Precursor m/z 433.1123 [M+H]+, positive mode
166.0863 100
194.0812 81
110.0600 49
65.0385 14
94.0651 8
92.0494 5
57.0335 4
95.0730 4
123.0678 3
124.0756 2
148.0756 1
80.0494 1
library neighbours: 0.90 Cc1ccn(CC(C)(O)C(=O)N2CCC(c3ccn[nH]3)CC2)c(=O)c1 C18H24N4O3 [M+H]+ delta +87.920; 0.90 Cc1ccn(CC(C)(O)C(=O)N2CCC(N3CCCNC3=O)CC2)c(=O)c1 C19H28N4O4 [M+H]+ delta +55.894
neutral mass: 432.1049
formula: C21H25BrN2O3
fragments: 194.0812 C10H12NO3+, 166.0863 C9H12NO2+, 110.0600 C6H8NO+, 95.0730 C6H9N+, 94.0651 C6H8N+, 92.0494 C6H6N+, 65.0385 C5H5+, 57.0335 C3H5O+
smiles: Cc1ccn(CC(C)(O)C(=O)N2CCC(c3ccc(Br)cc3)CC2)c(=O)c1
instrument: Orbitrap ID-X, MSn scans merged into one pseudo-MS2
collision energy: merged NCE 15/20/40/60
